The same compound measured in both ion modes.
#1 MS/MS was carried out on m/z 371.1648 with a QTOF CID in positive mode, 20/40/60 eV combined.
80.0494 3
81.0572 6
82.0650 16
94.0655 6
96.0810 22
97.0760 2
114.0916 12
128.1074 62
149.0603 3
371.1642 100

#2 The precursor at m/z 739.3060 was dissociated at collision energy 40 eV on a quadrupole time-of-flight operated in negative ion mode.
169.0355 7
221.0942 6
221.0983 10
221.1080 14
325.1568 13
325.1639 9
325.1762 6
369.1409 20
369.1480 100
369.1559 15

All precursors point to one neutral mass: 370.1575 from 371.1648 as [M+H]+; 370.1566 from 739.3060 as [2M-H]-.
Q: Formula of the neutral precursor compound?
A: C17H26N2O5S
Q: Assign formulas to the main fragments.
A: from the [2M-H]- precursor, 369.1480 C17H25N2O5S-
Q: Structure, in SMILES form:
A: COC1CC(CN(C)S(=O)(=O)c2cc(C(=O)O)c(C)cc2C)N(C)C1
